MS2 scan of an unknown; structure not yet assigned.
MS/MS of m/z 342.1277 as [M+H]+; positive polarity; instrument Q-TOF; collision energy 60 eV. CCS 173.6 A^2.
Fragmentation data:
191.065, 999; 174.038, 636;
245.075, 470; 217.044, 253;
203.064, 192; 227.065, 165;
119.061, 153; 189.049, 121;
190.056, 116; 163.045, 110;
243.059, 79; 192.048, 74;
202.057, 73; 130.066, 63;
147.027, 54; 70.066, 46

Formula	C18H19N3O2S
Smiles	Cc1csc(-c2cccc(NC(=O)C3CC(=O)N(C4CC4)C3)c2)n1
